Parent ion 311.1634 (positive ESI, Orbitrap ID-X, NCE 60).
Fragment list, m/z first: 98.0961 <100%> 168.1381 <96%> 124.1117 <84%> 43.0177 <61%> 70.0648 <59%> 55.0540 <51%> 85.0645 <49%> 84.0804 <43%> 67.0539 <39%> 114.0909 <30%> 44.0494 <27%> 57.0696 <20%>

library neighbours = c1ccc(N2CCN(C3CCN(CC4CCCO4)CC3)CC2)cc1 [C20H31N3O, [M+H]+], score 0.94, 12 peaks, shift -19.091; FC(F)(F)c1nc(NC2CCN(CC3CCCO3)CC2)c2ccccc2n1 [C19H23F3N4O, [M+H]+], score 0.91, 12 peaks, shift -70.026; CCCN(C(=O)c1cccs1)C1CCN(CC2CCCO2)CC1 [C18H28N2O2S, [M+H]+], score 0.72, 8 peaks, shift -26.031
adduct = [M+H]+
formula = C15H23ClN4O
fragments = 168.1381 C10H18NO+, 124.1117 C8H14N+, 98.0961 C6H12N+, 85.0645 C5H9O+, 84.0804 C5H10N+, 70.0648 C4H8N+, 55.0540 C4H7+, 43.0177 C2H3O+
rdbe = 6
groups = tertiary amine, piperidine, pyrimidine, aryl chloride
name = 5-chloro-N-methyl-N-{1-[(oxolan-2-yl)methyl]piperidin-4-yl}pyrimidin-2-amine
smiles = CN(c1ncc(Cl)cn1)C1CCN(CC2CCCO2)CC1
